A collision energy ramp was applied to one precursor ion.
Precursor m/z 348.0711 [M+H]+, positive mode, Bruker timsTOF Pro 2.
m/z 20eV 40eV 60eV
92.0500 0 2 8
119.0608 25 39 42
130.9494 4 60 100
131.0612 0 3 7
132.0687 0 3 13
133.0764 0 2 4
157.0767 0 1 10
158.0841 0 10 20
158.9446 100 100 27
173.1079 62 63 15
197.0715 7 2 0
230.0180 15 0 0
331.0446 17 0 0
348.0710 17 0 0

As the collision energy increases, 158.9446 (C5H4BrO+) gives way to 130.9494 (C4H4Br+) as the dominant ion.
FRAGMENTS	331.0446 C16H16BrN2O+, 230.0180 C9H13BrNO+, 173.1079 C11H13N2+, 158.9446 C5H4BrO+, 158.0841 C10H10N2+, 157.0767 C10H9N2+, 132.0687 C8H8N2+, 130.9494 C4H4Br+
FORMULA	C16H18BrN3O
SMILES	CC(C)C(NCc1ccc(Br)o1)c1nc2ccccc2[nH]1
